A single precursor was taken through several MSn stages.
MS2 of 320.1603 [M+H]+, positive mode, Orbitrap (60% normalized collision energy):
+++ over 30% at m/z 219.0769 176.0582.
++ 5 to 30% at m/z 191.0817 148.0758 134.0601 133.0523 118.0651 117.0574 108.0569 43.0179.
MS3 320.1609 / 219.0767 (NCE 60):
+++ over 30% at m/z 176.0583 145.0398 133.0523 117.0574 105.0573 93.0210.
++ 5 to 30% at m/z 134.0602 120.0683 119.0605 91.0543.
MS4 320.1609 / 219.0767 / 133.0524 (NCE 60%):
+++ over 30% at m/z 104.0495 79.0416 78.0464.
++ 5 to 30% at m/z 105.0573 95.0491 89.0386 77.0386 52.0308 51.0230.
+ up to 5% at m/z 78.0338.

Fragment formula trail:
C16H22N3O4+, minus C5H11NO gives C11H11N2O3+, minus C3H4NO2 gives C8H7NO+
Molecular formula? C16H21N3O4
Structure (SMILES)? COc1ccc(C(=O)NC2(C)CCOC2)cc1N1CCNC1=O
